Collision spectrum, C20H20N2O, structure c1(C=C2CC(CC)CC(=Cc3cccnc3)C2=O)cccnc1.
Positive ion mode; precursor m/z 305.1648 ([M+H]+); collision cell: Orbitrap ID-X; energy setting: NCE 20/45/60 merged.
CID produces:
# mass	intensity	annotation
92.0495	5
93.0573	33
156.0810	9	C11H10N+
184.0760	21	C12H10NO+
198.0916	16	C13H12NO+
213.1151	9	C14H15NO+
275.1185	9	C18H15N2O+
305.1651	100	C20H21N2O+
